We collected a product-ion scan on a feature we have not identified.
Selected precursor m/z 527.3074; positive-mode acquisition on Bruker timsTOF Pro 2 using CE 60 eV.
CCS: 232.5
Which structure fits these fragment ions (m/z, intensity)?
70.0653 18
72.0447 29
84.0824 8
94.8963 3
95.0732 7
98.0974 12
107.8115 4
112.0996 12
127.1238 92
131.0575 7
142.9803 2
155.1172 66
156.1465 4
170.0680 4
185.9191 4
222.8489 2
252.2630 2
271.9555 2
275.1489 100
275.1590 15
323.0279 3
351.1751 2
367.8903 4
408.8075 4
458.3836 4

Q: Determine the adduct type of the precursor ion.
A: [2M+Na]+
Q: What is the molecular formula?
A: C12H20N4O2
Q: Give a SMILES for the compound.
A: CCc1nc(C(=O)N2CCCC(N(C)C)C2)no1
